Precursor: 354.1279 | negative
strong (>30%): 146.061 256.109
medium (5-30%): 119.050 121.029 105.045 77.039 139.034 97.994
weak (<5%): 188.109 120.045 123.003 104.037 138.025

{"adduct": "[M-H]-", "candidate_formulas": "C18H23ClFNO3 (+0.4 ppm), C9H19F2N9O2S (+0.4 ppm), C19H21N3O2S (-0.8 ppm), C24H18FNO (-5.8 ppm), C12H26N3O5PS (+5.9 ppm); 71 CHNOPSFCl formulas within 10 ppm", "formula": "C19H21N3O2S", "groups": "amide; benzene ring; piperidine; thiazole", "smiles": "O=C(Nc1nc(C2CC2)cs1)C1CCCN(C(=O)c2ccccc2)C1", "instrument": "Bruker timsTOF Pro 2", "collision_energy": "60 eV", "ccs": "188.3"}
